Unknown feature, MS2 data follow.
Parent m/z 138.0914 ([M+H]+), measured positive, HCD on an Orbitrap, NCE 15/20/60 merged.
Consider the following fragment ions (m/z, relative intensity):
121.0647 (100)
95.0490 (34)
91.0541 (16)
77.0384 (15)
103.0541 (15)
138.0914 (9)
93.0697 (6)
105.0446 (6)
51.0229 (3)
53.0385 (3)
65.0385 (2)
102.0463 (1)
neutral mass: 137.0841
precursor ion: C8H12NO+
fragments: 121.0647 C8H9O+; 103.0541 C8H7+; 95.0490 C6H7O+; 93.0697 C7H9+; 91.0541 C7H7+; 77.0384 C6H5+
neutral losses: H3N (ammonia) to 121.0647
diagnostic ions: 91.0541 = benzyl/tropylium; 77.0384 = phenyl
formula: C8H11NO
rdbe: 4
class: Benzene and substituted derivatives / Phenethylamines
groups: phenol; primary amine; benzene ring
name: m-Tyramine
smiles: NCCc1cccc(O)c1
